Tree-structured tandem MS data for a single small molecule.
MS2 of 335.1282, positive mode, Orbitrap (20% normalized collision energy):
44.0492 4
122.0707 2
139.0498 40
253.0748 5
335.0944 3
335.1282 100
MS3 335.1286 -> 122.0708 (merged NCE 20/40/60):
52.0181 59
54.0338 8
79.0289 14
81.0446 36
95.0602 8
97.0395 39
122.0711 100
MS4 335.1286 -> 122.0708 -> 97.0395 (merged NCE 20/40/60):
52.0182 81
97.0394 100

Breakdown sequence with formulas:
C14H19N6O2S+ -(C8H11N3O2S)-> C6H8N3+
{"adduct": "[M+H]+", "formula": "C14H18N6O2S", "smiles": "Cn1cc(S(=O)(=O)N2CC3CN(c4cnccn4)CC3C2)cn1"}
